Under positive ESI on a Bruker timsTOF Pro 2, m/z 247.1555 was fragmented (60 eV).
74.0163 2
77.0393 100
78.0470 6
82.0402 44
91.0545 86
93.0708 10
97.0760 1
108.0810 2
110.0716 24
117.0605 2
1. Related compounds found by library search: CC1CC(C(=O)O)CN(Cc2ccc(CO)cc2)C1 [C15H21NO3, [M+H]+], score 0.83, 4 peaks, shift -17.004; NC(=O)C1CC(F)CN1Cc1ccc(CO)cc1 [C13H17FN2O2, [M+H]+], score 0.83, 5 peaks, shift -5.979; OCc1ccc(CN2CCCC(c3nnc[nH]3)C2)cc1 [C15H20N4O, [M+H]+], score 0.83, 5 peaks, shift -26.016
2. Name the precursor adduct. [M+H-NH3]+
3. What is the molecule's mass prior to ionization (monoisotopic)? 263.1746
4. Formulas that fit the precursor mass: C13H21N5O (+0.6 ppm), C13H29NS2 (+2.4 ppm), C11H26N3O2P (-5.7 ppm), C12H25NO5 (+5.7 ppm), C12H26ClN3O (-6.3 ppm); 6 CHNOPSFCl formulas within 10 ppm
5. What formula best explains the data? C13H21N5O
6. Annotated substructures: amide, primary amine
7. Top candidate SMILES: CCn1ncc(CNC(=O)C2CC3CC(N)C3C2)n1
